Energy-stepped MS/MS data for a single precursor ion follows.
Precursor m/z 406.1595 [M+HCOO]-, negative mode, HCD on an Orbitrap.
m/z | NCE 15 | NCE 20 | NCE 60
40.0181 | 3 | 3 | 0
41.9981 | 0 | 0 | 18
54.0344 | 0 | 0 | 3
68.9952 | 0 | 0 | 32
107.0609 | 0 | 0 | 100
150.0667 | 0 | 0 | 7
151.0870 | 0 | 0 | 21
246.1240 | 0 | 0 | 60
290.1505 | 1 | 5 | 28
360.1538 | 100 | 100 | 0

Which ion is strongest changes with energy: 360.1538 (C16H21F3N3O3-) at the low end, 107.0609 (C6H7N2-) at the high end.
Formula: C16H22F3N3O3
Smiles: CC1Cc2c(C(=O)NC3CCC(O)(C(F)(F)F)CC3)n[nH]c2C(C)O1
